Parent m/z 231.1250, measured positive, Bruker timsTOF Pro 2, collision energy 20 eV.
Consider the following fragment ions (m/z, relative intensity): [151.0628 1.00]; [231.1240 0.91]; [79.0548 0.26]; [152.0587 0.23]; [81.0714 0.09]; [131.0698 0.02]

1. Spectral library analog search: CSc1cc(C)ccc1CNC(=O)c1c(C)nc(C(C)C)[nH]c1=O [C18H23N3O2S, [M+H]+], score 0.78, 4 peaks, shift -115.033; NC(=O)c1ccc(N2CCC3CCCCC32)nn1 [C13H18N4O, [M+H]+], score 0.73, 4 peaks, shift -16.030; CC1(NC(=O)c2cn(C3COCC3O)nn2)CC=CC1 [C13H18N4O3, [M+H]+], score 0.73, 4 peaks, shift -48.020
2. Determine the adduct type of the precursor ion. [M+H-H2O]+
3. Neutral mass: 248.1273
4. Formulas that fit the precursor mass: C10H21N2O3P (-2.8 ppm), C11H21ClN2O2 (-3.5 ppm), C12H16N4O2 (+3.9 ppm), C7H17ClN8 (+7.3 ppm), C9H20N4O2S (-9.7 ppm); 9 CHNOPSFCl formulas within 10 ppm
5. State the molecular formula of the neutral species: C12H16N4O2
6. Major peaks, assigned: 151.0628 C6H7N4O+, 81.0714 C6H9+, 79.0548 C6H7+
7. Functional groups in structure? alcohol; pyrazole; pyrimidine
8. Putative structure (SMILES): Cn1ncc2c(=O)n(CC3(O)CCCC3)cnc21
